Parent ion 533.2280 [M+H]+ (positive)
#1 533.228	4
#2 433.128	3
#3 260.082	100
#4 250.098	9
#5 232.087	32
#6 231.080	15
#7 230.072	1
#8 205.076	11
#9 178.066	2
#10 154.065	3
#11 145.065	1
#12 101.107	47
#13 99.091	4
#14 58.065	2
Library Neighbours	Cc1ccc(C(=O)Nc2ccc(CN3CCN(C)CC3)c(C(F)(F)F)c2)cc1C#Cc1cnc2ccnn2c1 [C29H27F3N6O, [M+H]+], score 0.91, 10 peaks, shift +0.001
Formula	C29H27F3N6O
Class	Benzene and substituted derivatives / Anilides
Groups	amide; tertiary amine; benzene ring; piperazine; imidazole; trifluoromethyl; alkyne
Smiles	Cc1ccc(C(=O)Nc2ccc(CN3CCN(C)CC3)c(C(F)(F)F)c2)cc1C#Cc1cnc2cccnn12
Name	Ponatinib
Instrument	Orbitrap ID-X
Collision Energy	NCE 20/30/60 merged
